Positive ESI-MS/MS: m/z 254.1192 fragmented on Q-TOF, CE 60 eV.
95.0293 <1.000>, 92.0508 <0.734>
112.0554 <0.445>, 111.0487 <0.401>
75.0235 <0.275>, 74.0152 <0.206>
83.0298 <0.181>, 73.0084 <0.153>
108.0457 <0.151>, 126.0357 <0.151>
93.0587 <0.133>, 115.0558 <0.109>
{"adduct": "[M+H]+", "candidate_formulas": "C13H16FNO3 (+2.0 ppm), C8H17ClFN5O (+5.4 ppm), C7H17FN5O2P (+6.1 ppm), C6H19N7S2 (-9.5 ppm); 16 CHNOPSFCl formulas within 10 ppm", "formula": "C13H16FNO3", "fragments": "126.0357 C6H5FNO+, 112.0554 C6H7FN+, 111.0487 C6H6FN+, 95.0293 C6H4F+, 75.0235 C6H3+, 74.0152 C6H2+", "groups": "carboxylic acid; amide; benzene ring; aryl fluoride", "smiles": "CCC(CC)C(=O)Nc1ccc(C(=O)O)cc1F"}
